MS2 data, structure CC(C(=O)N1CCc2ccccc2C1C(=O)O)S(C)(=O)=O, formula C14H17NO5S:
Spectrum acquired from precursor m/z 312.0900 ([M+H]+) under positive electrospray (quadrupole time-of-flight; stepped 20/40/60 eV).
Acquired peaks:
ProductMz Intensity label
105.071   0.07      C8H9+
115.054   0.03      C9H7+
117.058   0.08      C8H7N+
117.070   0.02      C9H9+
130.065   0.02      C9H8N+
132.081   1.00      C9H10N+
159.105   0.05      C11H13N+
266.085   0.90      C13H16NO3S+
Ion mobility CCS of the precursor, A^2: 165.5
